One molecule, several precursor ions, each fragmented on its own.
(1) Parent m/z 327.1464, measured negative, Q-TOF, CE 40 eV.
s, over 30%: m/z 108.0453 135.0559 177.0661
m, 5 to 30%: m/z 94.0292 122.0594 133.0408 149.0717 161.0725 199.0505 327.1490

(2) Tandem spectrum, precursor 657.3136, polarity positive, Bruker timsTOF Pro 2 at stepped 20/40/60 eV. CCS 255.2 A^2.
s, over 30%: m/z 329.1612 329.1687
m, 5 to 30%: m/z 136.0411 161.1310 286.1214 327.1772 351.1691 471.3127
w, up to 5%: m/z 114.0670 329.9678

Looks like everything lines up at 328.1537 from 327.1464 as [M-H]-; 328.1532 from 657.3136 as [2M+H]+ neutral.
1. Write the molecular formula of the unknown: C17H20N4O3
2. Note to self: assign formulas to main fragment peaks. from the [M-H]- precursor, 177.0661 C9H9N2O2-, 161.0725 C9H9N2O-, 149.0717 C8H9N2O-, 135.0559 C7H7N2O-, 108.0453 C6H6NO-
3. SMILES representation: COc1ccnc(N2CCN(C(=O)c3cc(C)nc(O)c3)CC2)c1
